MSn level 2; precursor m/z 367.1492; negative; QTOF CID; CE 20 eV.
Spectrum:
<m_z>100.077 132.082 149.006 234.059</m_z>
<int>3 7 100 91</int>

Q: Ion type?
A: [M-H]-
Q: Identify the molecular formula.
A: C21H24N2O2S
Q: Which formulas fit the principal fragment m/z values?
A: 234.059 C12H12NO2S-; 149.006 C8H5OS-; 132.082 C9H10N-
Q: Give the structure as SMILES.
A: CC(C)NC(=O)CSc1ccccc1C(=O)Nc1ccc2c(c1)CCC2
